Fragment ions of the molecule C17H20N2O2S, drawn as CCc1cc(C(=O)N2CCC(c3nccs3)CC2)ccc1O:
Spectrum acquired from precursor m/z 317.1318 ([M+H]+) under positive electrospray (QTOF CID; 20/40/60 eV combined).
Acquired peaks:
High, over 30%: 149.061, 169.080
Mid, 5 to 30%: 77.039, 91.055, 103.055, 317.133
Low, up to 5%: 93.071, 121.065, 152.053, 167.064
